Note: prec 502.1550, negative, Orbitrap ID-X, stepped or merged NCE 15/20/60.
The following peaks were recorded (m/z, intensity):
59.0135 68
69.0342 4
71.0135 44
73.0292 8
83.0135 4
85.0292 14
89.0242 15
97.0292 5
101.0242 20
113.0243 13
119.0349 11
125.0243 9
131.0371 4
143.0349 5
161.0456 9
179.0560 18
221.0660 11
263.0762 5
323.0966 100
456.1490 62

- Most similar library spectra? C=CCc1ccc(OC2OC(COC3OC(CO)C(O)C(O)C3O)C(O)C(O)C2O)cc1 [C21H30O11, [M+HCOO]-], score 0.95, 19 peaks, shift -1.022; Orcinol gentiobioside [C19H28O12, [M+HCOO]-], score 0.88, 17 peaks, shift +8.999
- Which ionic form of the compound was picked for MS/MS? [M+HCOO]-
- Deduce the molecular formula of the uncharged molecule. C20H27NO11
- Ring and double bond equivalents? 8
- From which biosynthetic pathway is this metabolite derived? Amino acids and Peptides > Amino acid glycosides
- SMILES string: N#CC(OC1OC(COC2OC(CO)C(O)C(O)C2O)C(O)C(O)C1O)c1ccccc1
- Exam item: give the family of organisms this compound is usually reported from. Rosaceae
